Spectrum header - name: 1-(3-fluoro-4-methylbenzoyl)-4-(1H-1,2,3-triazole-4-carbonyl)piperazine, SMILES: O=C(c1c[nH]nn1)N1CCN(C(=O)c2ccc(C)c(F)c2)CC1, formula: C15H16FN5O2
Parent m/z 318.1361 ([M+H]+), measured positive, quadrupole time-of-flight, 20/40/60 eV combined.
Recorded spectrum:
- tall (> 30 %): 109.0448 [C7H6F+] / 137.0401 [C8H6FO+]
- medium (5–30 %): 70.0293 [C3H4NO+] / 83.0295 / 221.1085 [C12H14FN2O+]
- short (≤ 5 %): 84.0683 [C4H8N2+] / 262.1353 / 318.1335 [C15H17FN5O2+]
